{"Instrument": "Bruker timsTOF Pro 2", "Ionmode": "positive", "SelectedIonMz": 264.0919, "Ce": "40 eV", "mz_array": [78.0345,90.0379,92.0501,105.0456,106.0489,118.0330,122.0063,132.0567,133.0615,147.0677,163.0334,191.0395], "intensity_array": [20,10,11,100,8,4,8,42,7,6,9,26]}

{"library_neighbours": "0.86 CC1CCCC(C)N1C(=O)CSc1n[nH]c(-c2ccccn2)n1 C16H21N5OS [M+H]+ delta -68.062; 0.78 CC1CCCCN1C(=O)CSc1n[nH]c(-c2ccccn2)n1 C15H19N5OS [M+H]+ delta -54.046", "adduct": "[M+H]+", "neutral_mass": "263.0841", "formula": "C11H13N5OS", "precursor_ion": "C11H14N5OS+", "fragments": "191.0395 C8H7N4S+, 147.0677 C7H7N4+, 118.0330 C4H8NOS+, 90.0379 C3H8NS+, 78.0345 C5H4N+", "smiles": "CN(C)C(=O)CSc1n[nH]c(-c2ccccn2)n1"}
